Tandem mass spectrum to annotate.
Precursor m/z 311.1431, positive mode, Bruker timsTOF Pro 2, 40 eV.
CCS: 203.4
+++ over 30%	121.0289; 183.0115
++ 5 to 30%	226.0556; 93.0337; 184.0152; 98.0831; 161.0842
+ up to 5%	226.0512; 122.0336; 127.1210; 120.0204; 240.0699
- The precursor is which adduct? [M+H]+
- Elemental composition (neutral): C15H22N2O3S
- What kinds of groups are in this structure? amide; tertiary amine; benzene ring; piperazine
- Annotation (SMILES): N1(C(=O)c2ccc(S(C)(=O)=O)cc2)CCN(C)CC1CC
